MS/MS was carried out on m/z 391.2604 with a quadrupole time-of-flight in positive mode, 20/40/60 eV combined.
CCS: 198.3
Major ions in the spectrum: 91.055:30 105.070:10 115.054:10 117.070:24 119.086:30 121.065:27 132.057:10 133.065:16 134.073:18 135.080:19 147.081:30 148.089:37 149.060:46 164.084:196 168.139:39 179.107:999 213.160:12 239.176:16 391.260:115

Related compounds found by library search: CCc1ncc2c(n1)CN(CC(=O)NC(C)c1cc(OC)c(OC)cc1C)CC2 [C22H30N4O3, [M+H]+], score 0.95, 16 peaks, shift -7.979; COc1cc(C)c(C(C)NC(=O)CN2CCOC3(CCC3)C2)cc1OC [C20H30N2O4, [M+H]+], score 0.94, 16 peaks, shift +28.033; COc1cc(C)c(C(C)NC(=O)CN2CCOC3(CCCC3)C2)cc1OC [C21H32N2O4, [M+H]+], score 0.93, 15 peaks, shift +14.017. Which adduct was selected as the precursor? [M+H]+. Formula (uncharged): C22H34N2O4. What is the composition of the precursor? C22H35N2O4+. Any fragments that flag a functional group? 91.055 = benzyl/tropylium. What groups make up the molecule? amide, methoxy, tertiary amine, benzene ring, morpholine. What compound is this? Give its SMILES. C1COC2(CCCCC2)CN1CC(=O)NC(C)c1cc(OC)c(OC)cc1C. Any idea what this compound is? N-[1-(4,5-dimethoxy-2-methylphenyl)ethyl]-2-{1-oxa-4-azaspiro[5.5]undecan-4-yl}acetamide.
